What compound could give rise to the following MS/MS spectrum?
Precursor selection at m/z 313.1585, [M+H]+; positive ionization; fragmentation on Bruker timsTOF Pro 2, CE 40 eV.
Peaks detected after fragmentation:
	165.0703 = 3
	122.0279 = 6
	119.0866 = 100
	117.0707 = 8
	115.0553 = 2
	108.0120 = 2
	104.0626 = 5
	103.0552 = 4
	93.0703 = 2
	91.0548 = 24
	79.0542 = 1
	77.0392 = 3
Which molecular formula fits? C15H24N2O3S. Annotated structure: CCNC(=O)CN(CC)S(=O)(=O)c1c(C)cc(C)cc1C. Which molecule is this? N-ethyl-2-(N-ethyl-2,4,6-trimethylbenzenesulfonamido)acetamide.
